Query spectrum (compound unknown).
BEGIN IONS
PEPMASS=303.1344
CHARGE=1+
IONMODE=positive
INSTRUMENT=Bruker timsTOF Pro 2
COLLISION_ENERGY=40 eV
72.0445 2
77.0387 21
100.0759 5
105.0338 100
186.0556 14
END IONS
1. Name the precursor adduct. [M+H]+
2. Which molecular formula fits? C16H18N2O4
3. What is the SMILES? Cc1noc(-c2ccccc2)c1C(=O)OCCC(=O)N(C)C
